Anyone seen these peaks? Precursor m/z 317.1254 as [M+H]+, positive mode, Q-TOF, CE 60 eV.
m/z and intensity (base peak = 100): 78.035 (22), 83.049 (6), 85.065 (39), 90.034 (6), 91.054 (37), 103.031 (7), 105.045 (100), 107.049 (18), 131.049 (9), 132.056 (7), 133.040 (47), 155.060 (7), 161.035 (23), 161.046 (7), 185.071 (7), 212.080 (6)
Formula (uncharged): C15H16N4O4
Key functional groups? methoxy, benzene ring, imidazole
Identify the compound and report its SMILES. COC1(c2noc(-c3cccc4[nH]c(=O)[nH]c34)n2)CCOCC1
What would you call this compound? 4-[3-(4-methoxyoxan-4-yl)-1,2,4-oxadiazol-5-yl]-2,3-dihydro-1H-1,3-benzodiazol-2-one
